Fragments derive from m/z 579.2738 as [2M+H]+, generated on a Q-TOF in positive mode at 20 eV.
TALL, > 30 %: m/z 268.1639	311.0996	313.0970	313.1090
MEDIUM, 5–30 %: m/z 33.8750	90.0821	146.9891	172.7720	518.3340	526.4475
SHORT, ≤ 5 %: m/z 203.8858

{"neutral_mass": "289.1327", "formula": "C17H15N5"}
